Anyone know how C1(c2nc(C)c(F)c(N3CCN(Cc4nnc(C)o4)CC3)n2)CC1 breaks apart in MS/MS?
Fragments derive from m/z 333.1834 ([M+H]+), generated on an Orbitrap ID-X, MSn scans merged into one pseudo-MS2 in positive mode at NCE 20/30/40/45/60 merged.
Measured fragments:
42.034	6
56.049	6
60.024	4
68.049	10
82.065	11
94.065	4
101.051	5
131.060	6
151.066	15
153.082	7
157.077	4
167.098	34
168.093	45
172.087	6
194.109	80
198.102	5
200.118	44
220.124	100
249.151	43
333.183	13
